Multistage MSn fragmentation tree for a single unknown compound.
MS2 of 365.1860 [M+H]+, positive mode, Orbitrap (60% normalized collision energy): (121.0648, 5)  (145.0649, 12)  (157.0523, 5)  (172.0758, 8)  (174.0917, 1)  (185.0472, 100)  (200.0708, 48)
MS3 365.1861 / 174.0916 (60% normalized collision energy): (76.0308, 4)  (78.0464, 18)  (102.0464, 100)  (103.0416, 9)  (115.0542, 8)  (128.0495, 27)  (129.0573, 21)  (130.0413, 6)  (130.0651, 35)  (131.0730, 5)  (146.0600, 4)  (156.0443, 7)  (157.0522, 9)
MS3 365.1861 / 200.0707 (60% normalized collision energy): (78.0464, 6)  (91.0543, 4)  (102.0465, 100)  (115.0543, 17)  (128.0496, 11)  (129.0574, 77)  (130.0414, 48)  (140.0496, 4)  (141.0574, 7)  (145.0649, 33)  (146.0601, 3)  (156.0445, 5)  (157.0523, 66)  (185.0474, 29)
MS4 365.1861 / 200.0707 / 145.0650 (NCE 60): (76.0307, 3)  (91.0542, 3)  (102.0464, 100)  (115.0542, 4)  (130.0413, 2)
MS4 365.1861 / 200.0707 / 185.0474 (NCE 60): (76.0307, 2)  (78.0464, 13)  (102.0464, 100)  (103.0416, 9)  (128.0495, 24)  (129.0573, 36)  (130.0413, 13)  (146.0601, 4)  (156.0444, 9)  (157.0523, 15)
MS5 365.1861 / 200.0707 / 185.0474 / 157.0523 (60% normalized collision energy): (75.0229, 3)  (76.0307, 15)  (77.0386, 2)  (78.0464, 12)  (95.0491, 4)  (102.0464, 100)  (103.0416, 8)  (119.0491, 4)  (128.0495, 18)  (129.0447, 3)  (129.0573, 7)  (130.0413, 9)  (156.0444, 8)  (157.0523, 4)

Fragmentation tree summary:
C22H25N2O3+, minus C11H13NO2 gives C11H12NO+
C22H25N2O3+, minus C10H15NO gives C12H10NO2+, minus C2HNO gives C10H9O+
C22H25N2O3+, minus C10H15NO gives C12H10NO2+, minus CH3 gives C11H7NO2+, minus CO gives C10H7NO+
1. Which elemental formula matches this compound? C22H24N2O3
2. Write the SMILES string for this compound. c1(CCNC(=O)C=Cc2c[nH]c3c(OC)cccc23)ccccc1OCC
